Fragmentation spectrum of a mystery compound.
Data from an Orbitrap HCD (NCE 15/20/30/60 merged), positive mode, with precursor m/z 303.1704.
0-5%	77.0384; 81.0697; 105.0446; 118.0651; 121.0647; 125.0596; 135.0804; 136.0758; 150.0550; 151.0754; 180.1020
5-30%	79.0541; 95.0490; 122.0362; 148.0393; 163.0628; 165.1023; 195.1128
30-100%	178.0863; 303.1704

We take [M+H]+, so the intact neutral weighs 303.1704 - 1.0073 = 302.1631 Da.
We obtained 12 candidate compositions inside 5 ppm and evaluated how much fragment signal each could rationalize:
C8H24FN6O3P -0.1 ppm, 57%
C17H22N2O3 +0.3 ppm, 100%
C14H23FN2O4 -3.5 ppm, 47%
C11H23N6O2P +3.7 ppm, 94%
The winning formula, C17H22N2O3, shows a +0.3 ppm deviation and RDBE 8.
Working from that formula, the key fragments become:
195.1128 C10H15N2O2+, loss of C7H8O
178.0863 C10H12NO2+, loss of C7H11NO
165.1023 C9H13N2O+, loss of C8H10O2
163.0628 C9H9NO2+, loss of C8H14NO
122.0362 C7H6O2+, loss of C10H17N2O
95.0490 C6H7O+, loss of C11H16N2O2
79.0541 C6H7+, loss of C11H16N2O3
Fragment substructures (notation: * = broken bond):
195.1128 *NN=C(C)c1ccc(OC)cc1OC
178.0863 *N=C(C)c1ccc(OC)cc1OC
165.1023 *C(C)=NNC(=O)C1CC12CCC2
79.0541 *C1CC12CCC2
Output: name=N'-[1-(2,4-dimethoxyphenyl)ethylidene]spiro[2.3]hexane-1-carbohydrazide; formula=C17H22N2O3; smiles=c1cc(C(C)=NNC(=O)C2CC23CCC3)c(OC)cc1OC
